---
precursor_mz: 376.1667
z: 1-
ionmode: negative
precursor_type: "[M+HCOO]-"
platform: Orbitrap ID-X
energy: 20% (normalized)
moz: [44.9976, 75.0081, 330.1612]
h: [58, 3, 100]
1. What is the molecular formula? C21H21N3O
2. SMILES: CCCc1ccc(C(=O)NCc2cccnc2-c2ccncc2)cc1
